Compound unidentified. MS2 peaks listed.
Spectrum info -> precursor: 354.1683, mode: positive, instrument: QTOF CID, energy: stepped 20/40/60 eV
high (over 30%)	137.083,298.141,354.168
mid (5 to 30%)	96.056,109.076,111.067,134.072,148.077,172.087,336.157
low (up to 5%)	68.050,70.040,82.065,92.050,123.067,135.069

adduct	[M+H]+
fragments	298.141 C14H16N7O+; 137.083 C6H9N4+; 134.072 C7H8N3+
formula	C17H19N7O2
smiles	CCC(=O)Nc1cccc(-c2noc(C3Cn4cnnc4CN3C)n2)c1
name	N-[3-(5-{7-methyl-5H,6H,7H,8H-[1,2,4]triazolo[4,3-a]pyrazin-6-yl}-1,2,4-oxadiazol-3-yl)phenyl]propanamide
